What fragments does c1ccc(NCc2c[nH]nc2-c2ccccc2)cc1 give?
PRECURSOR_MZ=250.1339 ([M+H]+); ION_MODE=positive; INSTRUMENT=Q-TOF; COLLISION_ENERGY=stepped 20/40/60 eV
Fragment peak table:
77.0390:34 = C6H5+;103.0543:29;106.0654:50 = C7H8N+;130.0654:63;140.0498:28 = C10H6N+;145.0770:25 = C9H9N2+;157.0767:100 = C10H9N2+;250.1344:92 = C16H16N3+
Ion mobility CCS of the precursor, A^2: 163.3
